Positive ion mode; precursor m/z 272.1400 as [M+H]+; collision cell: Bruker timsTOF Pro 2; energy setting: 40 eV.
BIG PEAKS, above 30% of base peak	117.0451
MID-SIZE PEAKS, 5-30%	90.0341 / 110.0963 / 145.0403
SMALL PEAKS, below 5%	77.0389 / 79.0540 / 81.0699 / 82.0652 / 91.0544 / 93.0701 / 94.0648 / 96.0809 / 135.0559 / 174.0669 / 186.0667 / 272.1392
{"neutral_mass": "271.1321", "precursor_ion": "C15H18N3O2+", "fragments": "145.0403 C8H5N2O+, 117.0451 C7H5N2+, 110.0963 C7H12N+, 90.0341 C6H4N+", "formula": "C15H17N3O2", "rdbe": "9", "groups": "amide, nitrile, pyridine, piperidine", "name": "6-[(4aR,7aS)-octahydrofuro[3,4-b]pyridine-1-carbonyl]-2-methylpyridine-3-carbonitrile", "smiles": "n1c(C(=O)N2CCCC3COCC32)ccc(C#N)c1C"}
